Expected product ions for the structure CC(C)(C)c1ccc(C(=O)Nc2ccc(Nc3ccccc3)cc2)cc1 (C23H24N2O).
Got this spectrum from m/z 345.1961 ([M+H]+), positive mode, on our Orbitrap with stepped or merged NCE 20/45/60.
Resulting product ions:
tall: 161.096 [C11H13O+] 345.196 [C23H25N2O+] | medium: 105.070 146.073 [C10H10O+] 183.092 [C12H11N2+] | short: 57.070 [C4H9+] 91.054 105.033 [C7H5O+] 118.078 [C9H10+] 268.158 [C17H20N2O+]
